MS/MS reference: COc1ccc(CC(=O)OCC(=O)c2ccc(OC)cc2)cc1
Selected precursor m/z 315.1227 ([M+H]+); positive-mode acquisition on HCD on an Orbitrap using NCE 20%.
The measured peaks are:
# Product m/z	rel. int.	annotation
109.064	3	C7H9O+
121.064	100	C8H9O+
149.059	23	C9H9O2+
167.070	81	C9H11O3+
255.045	3
315.120	3
